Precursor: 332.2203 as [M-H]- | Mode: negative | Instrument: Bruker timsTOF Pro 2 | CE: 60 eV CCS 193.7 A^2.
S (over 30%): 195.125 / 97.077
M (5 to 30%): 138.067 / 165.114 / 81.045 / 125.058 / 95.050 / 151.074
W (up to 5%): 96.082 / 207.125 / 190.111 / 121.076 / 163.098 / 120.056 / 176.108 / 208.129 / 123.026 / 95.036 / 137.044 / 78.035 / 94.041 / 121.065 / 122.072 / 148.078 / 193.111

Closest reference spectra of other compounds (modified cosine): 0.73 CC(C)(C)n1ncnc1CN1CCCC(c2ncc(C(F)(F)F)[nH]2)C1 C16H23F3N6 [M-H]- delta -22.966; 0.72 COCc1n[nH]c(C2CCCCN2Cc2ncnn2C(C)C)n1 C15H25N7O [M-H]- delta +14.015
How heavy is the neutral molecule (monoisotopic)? 333.2277
Neutral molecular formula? C16H27N7O
Identify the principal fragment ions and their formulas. 207.125 C10H15N4O-; 195.125 C9H15N4O-; 165.114 C8H13N4-; 138.067 C6H8N3O-; 96.082 C6H10N-
Compute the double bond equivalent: 7
Candidate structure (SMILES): COCc1n[nH]c(C2CCCCN2Cc2ncnn2C(C)(C)C)n1
